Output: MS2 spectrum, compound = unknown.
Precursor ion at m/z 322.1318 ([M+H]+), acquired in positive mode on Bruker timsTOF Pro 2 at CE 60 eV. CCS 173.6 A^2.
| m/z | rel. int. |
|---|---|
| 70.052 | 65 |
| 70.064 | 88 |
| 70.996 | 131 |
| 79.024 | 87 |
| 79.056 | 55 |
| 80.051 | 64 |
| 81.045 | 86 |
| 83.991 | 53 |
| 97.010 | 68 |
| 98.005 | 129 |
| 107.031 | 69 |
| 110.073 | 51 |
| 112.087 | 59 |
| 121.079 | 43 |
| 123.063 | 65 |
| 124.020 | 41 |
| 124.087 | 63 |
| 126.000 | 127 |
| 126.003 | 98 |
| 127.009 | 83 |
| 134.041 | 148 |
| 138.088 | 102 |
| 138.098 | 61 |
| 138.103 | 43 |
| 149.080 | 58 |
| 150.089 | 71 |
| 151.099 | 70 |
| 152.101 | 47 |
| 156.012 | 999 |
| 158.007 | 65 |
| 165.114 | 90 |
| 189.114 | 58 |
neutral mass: 321.1259
precursor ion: C14H20N5O2S+
fragments: 156.012 C6H6NO2S+, 126.000 C5H4NOS+, 98.005 C4H4NS+
formula: C14H19N5O2S
smiles: COCc1nc(C(=O)N2CCn3c(nnc3C(C)C)C2)cs1
